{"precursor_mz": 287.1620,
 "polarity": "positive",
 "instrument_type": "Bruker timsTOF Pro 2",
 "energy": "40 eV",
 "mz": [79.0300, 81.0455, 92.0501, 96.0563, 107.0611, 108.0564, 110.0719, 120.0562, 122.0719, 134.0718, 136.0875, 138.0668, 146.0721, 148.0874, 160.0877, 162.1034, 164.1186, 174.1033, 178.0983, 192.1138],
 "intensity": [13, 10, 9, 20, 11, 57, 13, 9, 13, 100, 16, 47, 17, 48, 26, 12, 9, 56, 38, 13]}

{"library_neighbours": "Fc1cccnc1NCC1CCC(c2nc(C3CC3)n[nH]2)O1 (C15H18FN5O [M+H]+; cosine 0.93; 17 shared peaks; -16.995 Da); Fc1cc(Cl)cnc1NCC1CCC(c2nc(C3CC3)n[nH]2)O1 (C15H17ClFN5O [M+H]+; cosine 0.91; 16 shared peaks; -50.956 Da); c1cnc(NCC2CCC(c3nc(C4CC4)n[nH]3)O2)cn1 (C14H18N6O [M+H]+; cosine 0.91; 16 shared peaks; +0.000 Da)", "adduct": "[M+H]+", "formula": "C14H18N6O", "smiles": "c1cnc(NCC2CCC(c3nc(C4CC4)n[nH]3)O2)nc1"}
